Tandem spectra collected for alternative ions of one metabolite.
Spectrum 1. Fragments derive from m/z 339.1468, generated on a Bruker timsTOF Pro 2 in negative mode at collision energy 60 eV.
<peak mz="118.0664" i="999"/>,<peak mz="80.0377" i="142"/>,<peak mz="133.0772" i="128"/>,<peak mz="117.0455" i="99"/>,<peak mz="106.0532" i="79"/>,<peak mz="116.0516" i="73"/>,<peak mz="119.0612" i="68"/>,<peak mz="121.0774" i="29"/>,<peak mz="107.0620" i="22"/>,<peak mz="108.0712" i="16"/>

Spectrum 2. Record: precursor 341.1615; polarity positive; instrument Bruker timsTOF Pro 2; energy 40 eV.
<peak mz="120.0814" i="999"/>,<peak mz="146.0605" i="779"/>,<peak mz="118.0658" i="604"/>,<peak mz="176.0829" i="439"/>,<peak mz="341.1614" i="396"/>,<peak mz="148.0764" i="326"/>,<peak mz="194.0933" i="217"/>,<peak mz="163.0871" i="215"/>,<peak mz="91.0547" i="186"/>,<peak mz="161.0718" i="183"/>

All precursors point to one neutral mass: 340.1541 from 339.1468 as [M-H]-, 340.1542 from 341.1615 as [M+H]+.
Formula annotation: C18H20N4O3. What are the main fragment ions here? from the [M+H]+ precursor, 176.0829 C9H10N3O+, 148.0764 C9H10NO+, 146.0605 C9H8NO+, 120.0814 C8H10N+, 118.0658 C8H8N+. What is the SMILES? C1CC1c1cc(C(=O)N2CCCCC2c2[nH]ncc2C(=O)O)ccn1.
